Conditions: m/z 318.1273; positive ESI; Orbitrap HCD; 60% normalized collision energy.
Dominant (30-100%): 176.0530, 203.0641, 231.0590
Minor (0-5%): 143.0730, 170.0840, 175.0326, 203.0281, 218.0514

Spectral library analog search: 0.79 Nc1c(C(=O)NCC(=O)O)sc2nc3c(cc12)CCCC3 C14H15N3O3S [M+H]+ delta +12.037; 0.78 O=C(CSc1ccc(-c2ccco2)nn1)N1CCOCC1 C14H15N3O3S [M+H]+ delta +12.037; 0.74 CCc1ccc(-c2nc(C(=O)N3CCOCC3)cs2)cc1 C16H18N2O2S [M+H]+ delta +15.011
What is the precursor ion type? [M+H]+
Formulas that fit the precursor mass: C16H19N3O2S (+0.7 ppm), C10H25Cl2N5S (-2.4 ppm), C13H20FN3O3S (-2.9 ppm); 24 CHNOPSFCl formulas within 5 ppm
Formula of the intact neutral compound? C16H19N3O2S
Peak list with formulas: 231.0590 C12H11N2OS+, 203.0641 C11H11N2S+
Annotation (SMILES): Nc1nc2sc3c(c2cc1C(=O)N1CCOCC1)CCCC3
